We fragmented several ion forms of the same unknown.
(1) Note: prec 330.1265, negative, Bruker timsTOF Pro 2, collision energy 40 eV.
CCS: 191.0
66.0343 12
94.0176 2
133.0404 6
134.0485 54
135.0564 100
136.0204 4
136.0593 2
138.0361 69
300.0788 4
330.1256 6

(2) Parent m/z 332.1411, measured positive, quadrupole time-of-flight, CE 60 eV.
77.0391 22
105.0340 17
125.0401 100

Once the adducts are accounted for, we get 331.1338 from 330.1265 as [M-H]-; 331.1338 from 332.1411 as [M+H]+.
1. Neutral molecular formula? C17H18FN3O3
2. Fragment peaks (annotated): from the [M-H]- precursor, 300.0788 C15H11FN3O3-, 138.0361 C7H5FNO-, 135.0564 C7H7N2O-, 134.0485 C7H6N2O-, 133.0404 C7H5N2O-
3. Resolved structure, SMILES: CCOc1ccc(CNC(=O)c2cc(=O)[nH]c(C3CC3)n2)cc1F
